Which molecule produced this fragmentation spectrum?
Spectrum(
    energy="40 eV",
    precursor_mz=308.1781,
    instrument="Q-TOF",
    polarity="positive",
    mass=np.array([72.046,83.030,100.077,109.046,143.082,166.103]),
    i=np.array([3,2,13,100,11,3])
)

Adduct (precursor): [M+H]+
Can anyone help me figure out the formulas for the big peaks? 166.103 C10H13FN+, 143.082 C6H11N2O2+, 109.046 C7H6F+, 100.077 C5H10NO+, 72.046 C3H6NO+
To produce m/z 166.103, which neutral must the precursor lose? C6H10N2O2
Formula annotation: C16H22FN3O2
Unsaturation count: 7
Translate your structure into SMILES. CN(C)C(=O)CCNC(=O)N(Cc1ccccc1F)C1CC1
